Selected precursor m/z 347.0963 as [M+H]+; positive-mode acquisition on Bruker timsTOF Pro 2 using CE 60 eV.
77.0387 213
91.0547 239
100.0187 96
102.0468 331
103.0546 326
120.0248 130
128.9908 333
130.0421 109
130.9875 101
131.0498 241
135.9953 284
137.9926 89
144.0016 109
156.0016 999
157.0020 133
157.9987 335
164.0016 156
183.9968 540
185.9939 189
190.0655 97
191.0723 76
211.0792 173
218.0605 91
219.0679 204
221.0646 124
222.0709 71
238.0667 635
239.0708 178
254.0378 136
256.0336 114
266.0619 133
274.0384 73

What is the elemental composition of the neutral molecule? C18H16ClFN2O2
Annotated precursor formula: C18H17ClFN2O2+
Write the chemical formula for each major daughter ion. 238.0667 C15H9FNO+; 156.0016 C7H4ClFN+; 128.9908 C6H3ClF+; 103.0546 C8H7+; 102.0468 C8H6+
Informative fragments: 77.0387 = phenyl
In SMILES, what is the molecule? CN(C)Cc1c(C(=O)Nc2ccc(Cl)cc2F)oc2ccccc12
